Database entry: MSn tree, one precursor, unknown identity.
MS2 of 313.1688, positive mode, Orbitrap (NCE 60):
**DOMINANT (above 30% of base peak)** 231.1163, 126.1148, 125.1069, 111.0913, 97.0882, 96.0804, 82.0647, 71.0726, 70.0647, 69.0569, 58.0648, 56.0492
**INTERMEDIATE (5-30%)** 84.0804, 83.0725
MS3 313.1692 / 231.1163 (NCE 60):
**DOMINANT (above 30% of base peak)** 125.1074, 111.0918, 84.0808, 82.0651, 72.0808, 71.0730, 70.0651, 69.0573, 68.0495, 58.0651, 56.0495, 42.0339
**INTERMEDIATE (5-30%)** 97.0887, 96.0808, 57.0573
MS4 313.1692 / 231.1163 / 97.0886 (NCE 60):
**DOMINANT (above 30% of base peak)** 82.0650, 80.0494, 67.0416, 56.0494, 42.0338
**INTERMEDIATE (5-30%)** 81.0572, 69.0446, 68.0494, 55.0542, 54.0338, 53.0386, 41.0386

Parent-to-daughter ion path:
C14H25N4O2S+, minus C4H6N2 gives C10H19N2O2S+, minus C4H8NO2S gives C6H11N+
{"adduct": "[M+H]+", "formula": "C14H24N4O2S", "smiles": "Cc1cnn(CCN2CCCN(S(=O)(=O)C3CC3)CC2)c1"}
